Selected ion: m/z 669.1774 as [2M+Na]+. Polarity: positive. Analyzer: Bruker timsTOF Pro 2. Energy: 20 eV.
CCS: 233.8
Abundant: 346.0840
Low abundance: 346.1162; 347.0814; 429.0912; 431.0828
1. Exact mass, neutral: 323.0940
2. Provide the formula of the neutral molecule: C14H17N3O4S
